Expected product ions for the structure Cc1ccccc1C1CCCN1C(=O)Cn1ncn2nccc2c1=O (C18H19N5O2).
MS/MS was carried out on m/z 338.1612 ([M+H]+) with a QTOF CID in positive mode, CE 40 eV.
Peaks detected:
95.0243 130
105.0702 45
117.0703 29
130.0782 42
145.1020 163
149.0462 999
